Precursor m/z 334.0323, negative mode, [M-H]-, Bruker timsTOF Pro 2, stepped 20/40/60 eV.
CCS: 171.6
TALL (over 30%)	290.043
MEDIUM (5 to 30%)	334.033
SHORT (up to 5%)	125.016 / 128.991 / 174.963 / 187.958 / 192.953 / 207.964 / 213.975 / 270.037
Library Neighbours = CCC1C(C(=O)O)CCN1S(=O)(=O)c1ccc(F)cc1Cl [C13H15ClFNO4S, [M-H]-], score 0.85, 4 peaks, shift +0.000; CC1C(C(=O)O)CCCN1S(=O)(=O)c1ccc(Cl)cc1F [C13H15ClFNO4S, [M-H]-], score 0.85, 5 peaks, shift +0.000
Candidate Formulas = C13H15ClFNO4S (+0.4 ppm), C9H20Cl2N3O2PS (+1.5 ppm), C10H17F3NO2PS2 (+1.6 ppm), C11H14FN3O4S2 (-4.2 ppm); 96 CHNOPSFCl formulas within 10 ppm
Formula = C13H15ClFNO4S
Precursor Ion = C13H14ClFNO4S-
Fragments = 290.043 C12H14ClFNO2S-, 128.991 C6H3ClF-
Smiles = c1(Cl)cccc(S(=O)(=O)N2CC(C(=O)O)CCC2C)c1F
